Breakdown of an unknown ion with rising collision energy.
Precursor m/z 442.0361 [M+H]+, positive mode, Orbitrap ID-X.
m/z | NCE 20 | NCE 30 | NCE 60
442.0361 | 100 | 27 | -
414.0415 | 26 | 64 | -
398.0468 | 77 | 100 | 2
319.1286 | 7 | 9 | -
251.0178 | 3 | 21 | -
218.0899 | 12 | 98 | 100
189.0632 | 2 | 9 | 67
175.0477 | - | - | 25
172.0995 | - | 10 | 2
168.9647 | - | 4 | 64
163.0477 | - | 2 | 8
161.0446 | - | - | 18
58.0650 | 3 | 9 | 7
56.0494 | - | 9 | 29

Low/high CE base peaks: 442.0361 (C18H16BrF3N3O2+) / 218.0899 (C9H11F3N3+).
fragments	414.0415 C17H16BrF3N3O+, 398.0468 C17H16BrF3N3+, 251.0178 C11H12BrN2+, 218.0899 C9H11F3N3+, 189.0632 C8H8F3N2+, 175.0477 C7H6F3N2+, 172.0995 C11H12N2+, 168.9647 C7H6Br+
formula	C18H15BrF3N3O2
name	4-[2-(2-Bromophenyl)acetyl]-1-[2-(trifluoromethyl)pyridin-4-yl]piperazin-2-one
smiles	O=C(Cc1ccccc1Br)N1CCN(c2ccnc(C(F)(F)F)c2)C(=O)C1
